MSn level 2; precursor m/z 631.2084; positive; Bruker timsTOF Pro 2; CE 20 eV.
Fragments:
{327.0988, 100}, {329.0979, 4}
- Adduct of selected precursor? [2M+Na]+
- exact_mass_neutral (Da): 304.1093
- Elemental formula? C12H20N2O5S
- Interpreted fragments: 327.0988 C12H20N2NaO5S+
